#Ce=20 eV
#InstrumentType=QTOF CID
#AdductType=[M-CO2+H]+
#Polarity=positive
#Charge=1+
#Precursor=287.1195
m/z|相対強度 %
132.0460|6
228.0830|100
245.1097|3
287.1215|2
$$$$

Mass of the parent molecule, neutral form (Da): 330.1016. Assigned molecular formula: C17H15FN2O4. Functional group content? carboxylic acid, amide, benzene ring, aryl fluoride. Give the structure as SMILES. O=C(O)CC(=O)NCc1cccc(NC(=O)c2cccc(F)c2)c1.
